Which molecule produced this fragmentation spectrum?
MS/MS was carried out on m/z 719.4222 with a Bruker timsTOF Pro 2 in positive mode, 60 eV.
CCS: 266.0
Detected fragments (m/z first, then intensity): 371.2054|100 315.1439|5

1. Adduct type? [2M+Na]+
2. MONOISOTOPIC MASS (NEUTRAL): 348.2161
3. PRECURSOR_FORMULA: C36H56N8NaO6+
4. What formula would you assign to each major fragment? 371.2054 C18H28N4NaO3+; 315.1439 C14H20N4NaO3+
5. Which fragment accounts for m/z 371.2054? C18H28N4NaO3+
6. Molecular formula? C18H28N4O3
7. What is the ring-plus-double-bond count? 7
8. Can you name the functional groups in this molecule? amide; piperidine; morpholine; pyrazole
9. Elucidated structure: CC(=O)N1CCOC2CCN(C(=O)c3cn(C(C)(C)C)nc3C)CC21
